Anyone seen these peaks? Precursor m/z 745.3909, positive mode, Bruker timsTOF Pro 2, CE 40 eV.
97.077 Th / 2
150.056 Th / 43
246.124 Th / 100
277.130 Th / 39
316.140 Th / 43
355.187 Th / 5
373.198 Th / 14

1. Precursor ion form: [2M+H]+
2. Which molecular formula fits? C18H24N6O3
3. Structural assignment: CCc1nnc(CNC(=O)C2CC(=O)N(C3CC3)C2c2cnn(C)c2C)o1
